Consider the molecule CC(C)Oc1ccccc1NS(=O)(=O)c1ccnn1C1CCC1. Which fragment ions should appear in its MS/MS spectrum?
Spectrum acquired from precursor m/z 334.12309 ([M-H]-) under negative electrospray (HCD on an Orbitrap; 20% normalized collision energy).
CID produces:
STRONG, > 30 % | 334.12274 [C16H20N3O3S-]
MEDIUM, 5–30 % | 291.06781 [C13H13N3O3S-]
WEAK, ≤ 5 % | 185.03834 [C7H9N2O2S-]; 227.10582
